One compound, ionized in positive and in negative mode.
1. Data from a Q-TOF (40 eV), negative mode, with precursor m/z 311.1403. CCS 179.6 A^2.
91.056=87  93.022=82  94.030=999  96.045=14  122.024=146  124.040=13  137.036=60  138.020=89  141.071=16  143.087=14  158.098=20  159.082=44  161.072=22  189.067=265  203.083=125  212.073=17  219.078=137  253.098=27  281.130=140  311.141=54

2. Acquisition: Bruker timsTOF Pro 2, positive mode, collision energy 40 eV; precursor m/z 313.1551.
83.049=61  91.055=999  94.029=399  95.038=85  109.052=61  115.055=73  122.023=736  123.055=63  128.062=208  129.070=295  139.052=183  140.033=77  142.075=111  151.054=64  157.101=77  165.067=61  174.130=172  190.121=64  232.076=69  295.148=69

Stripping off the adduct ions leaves 312.1476 from 311.1403 as [M-H]-; 312.1478 from 313.1551 as [M+H]+.
Neutral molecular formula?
C18H20N2O3
Peak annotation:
from the [M-H]- precursor, 281.130 C17H17N2O2-, 219.078 C11H11N2O3-, 189.067 C10H9N2O2-, 122.024 C6H4NO2-, 94.030 C5H4NO-
Report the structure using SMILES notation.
O=C(c1cc[nH]c(=O)c1)N1CCCC1(CO)Cc1ccccc1
